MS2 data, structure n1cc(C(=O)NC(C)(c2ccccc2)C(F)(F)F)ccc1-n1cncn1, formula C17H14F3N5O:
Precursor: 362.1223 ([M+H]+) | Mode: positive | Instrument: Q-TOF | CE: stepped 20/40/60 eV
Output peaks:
strong (>30%): 362.1239 [C17H15F3N5O+] 335.1122 163.0618
medium (5-30%): 78.0345 121.0404 [C6H5N2O+] 109.0453 173.0575 [C9H8F3+] 119.0481
